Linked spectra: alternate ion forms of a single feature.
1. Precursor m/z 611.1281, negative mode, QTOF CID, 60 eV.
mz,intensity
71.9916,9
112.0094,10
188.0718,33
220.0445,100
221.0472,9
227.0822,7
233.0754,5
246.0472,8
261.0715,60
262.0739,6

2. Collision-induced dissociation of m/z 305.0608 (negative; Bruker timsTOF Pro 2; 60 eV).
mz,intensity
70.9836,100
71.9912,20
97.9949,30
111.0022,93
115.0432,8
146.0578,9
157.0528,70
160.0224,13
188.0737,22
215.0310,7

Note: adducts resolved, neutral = 306.0677 from 611.1281 as [2M-H]-, 306.0681 from 305.0608 as [M-H]-.
Formula: C14H14N2O4S
Fragments: from the [2M-H]- precursor, 233.0754 C12H13N2OS-
Smiles: COCc1cccc(C(=O)NCc2nc(C(=O)O)cs2)c1
